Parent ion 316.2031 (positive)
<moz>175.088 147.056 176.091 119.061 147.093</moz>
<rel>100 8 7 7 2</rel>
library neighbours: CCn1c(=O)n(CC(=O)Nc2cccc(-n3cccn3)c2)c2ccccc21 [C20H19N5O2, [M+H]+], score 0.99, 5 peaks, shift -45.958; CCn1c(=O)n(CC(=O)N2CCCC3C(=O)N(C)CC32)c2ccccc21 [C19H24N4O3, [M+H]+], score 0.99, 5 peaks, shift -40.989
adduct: [M+H]+
formula: C18H25N3O2
fragments: 175.088 C10H11N2O+; 147.056 C8H7N2O+; 119.061 C7H7N2+
smiles: CCn1c(=O)n(CC(=O)N2CCCC2C(C)C)c2ccccc21
instrument: Bruker timsTOF Pro 2
collision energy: 40 eV
